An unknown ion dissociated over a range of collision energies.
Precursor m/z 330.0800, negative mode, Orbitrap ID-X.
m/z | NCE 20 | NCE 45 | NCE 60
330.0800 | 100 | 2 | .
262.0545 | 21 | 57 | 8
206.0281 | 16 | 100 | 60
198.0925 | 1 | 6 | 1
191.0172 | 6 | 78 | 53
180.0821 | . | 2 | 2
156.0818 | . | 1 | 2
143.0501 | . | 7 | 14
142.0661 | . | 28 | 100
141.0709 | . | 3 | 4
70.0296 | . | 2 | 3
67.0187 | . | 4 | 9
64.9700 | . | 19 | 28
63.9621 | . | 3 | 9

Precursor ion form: [M-H]-. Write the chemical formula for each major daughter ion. 262.0545 C13H12NO3S-; 206.0281 C10H8NO2S-; 191.0172 C10H7O2S-; 64.9700 HO2S-. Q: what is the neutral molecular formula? C17H17NO4S. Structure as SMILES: CC(O)(CNS(=O)(=O)c1cccc2ccccc12)c1ccco1.
